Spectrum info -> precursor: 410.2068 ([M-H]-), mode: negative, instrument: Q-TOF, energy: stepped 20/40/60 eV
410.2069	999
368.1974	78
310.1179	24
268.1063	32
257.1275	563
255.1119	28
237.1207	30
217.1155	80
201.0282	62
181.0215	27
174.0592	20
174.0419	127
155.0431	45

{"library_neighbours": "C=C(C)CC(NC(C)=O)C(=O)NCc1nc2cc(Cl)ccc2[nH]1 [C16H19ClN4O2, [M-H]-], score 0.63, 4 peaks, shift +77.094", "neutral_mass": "411.2134", "candidate_formulas": "C21H28F3N3O2 (+1.7 ppm), C16H29ClF3N7 (+3.8 ppm), C14H25F4N9O (+5.5 ppm), C20H30FN3O5 (-7.0 ppm), C13H30ClN9O4 (+7.7 ppm); 75 CHNOPSFCl formulas within 10 ppm", "formula": "C21H28F3N3O2", "precursor_ion": "C21H27F3N3O2-", "fragments": "368.1974 C19H25F3N3O-, 257.1275 C13H16F3N2-, 201.0282 C8H4F3N2O-, 174.0419 C7H5F3N2-, 155.0431 C7H5F2N2-", "groups": "amide; aniline nitrogen; benzene ring; piperidine; trifluoromethyl", "smiles": "CC(=O)N1CCC(C(=O)Nc2cc(C(F)(F)F)ccc2NC2CCCCC2)CC1"}
